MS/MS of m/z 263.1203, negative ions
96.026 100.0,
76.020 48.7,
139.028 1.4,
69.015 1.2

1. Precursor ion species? [M-H]-
2. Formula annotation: C14H17FN2O2
3. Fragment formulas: 96.026 C5H3FN-
4. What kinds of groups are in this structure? amide; alcohol; pyridine; aryl fluoride
5. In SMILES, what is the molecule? O=C(NC1C2CCC(C2)C1CO)c1cncc(F)c1
6. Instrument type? Bruker timsTOF Pro 2
7. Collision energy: 60 eV
8. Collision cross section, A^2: 159.7
